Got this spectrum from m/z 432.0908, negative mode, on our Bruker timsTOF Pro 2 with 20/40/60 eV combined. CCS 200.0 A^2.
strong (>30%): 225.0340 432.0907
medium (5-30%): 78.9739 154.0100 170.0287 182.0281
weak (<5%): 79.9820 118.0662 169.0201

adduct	[M-H]-
candidate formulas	C19H20ClN5O3S (+1.2 ppm), C14H26Cl2F4NO3P (+4.0 ppm), C16H26ClF2NO4S2 (+4.8 ppm), C16H23F4NO4S2 (-5.5 ppm); 253 CHNOPSFCl formulas within 10 ppm
formula	C19H20ClN5O3S
fragments	225.0340 C9H9N2O3S-, 182.0281 C8H8NO2S-, 170.0287 C7H8NO2S-, 78.9739 HNO2S-
smiles	Cc1cc(C)n(-c2ccc(Cl)c(C(=O)NCCc3ccc(S(N)(=O)=O)cc3)n2)n1
